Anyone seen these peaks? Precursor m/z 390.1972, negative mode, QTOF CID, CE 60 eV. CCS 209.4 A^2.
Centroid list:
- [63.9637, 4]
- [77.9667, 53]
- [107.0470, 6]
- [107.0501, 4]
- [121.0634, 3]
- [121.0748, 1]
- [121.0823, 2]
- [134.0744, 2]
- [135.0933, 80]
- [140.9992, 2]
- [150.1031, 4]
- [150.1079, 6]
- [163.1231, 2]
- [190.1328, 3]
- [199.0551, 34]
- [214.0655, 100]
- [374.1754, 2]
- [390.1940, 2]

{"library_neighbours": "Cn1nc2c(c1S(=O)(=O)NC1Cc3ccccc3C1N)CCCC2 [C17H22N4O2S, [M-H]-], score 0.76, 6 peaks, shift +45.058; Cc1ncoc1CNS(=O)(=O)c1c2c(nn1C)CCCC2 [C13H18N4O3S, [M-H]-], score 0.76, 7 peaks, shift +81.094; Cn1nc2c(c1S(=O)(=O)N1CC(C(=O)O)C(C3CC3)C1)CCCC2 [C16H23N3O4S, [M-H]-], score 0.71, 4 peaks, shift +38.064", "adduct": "[M-H]-", "formula": "C19H29N5O2S", "fragments": "214.0655 C8H12N3O2S-, 135.0933 C8H11N2-, 77.9667 NO2S-, 63.9637 O2S-", "smiles": "CC1CCCc2nc(S(=O)(=O)NC3CCc4nc(C(C)(C)C)cn4C3)cn21"}
